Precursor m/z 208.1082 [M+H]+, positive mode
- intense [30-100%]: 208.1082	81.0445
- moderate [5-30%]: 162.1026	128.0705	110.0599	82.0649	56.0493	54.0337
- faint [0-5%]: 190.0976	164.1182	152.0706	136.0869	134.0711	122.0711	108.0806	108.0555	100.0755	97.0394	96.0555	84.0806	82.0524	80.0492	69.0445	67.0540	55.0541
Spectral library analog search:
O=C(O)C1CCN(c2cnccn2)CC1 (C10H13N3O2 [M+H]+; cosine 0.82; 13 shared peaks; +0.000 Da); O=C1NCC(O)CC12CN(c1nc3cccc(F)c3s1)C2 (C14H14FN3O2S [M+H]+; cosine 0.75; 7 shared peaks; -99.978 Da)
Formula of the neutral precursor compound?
C10H13N3O2
Key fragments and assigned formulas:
164.1182 C9H14N3+, 162.1026 C9H12N3+, 128.0705 C6H10NO2+, 110.0599 C6H8NO+, 82.0649 C5H8N+, 81.0445 C4H5N2+, 56.0493 C3H6N+, 54.0337 C3H4N+
Structure, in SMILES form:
O=C(O)C1CCCN(c2cnccn2)C1
Which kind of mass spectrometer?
Orbitrap ID-X
Which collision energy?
stepped or merged NCE 20/45/60
